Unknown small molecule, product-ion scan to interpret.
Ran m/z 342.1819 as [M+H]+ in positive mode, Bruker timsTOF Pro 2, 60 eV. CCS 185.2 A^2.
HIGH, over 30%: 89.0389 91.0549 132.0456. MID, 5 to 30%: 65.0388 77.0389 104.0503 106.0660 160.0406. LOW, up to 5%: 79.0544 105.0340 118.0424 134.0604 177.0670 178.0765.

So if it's [M+H]+, the molecule itself is 342.1819 - 1.0073 = 341.1746 Da.
42 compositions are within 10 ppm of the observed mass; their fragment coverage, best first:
C13H24N7O2P +5.0 ppm, 98%
C12H20FN9O2 +6.5 ppm, 98%
C19H23N3O3 +2.0 ppm, 97%
C16H24FN3O4 -1.4 ppm, 91%
Tied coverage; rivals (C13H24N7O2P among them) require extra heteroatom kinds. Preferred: C19H23N3O3, +2.0 ppm, RDBE 10.
Interpretation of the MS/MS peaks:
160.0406 C9H6NO2+, loss of C10H18N2O
132.0456 C8H6NO+, loss of C11H18N2O2
104.0503 C7H6N+, loss of C12H18N2O3
91.0549 C7H7+, loss of C12H17N3O3; benzyl/tropylium
89.0389 C7H5+, loss of C12H19N3O3
Proposed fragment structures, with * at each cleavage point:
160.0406 *C(=O)NCc1ccc(C(*)=O)cc1
91.0549 *Cc1ccccc1
89.0389 *Cc1ccccc1
We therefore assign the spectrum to COCCN(Cc1ccccc1)C(=O)c1ccc(CNC(N)=O)cc1, a compound of formula C19H23N3O3.
